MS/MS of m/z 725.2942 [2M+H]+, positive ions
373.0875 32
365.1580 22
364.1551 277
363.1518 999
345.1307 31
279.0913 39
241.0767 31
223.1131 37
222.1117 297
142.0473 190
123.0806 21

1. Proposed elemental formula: C19H20F2N2O3
2. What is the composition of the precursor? C38H41F4N4O6+
3. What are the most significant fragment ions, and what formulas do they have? 363.1518 C19H21F2N2O3+; 241.0767 C14H10FN2O+; 222.1117 C12H16NO3+
4. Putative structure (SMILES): C#CC(NC(=O)C1CC(=O)N(c2ccc(F)c(F)c2)C1)C1CCOCC1
5. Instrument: Bruker timsTOF Pro 2
6. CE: 40 eV
7. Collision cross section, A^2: 262.9
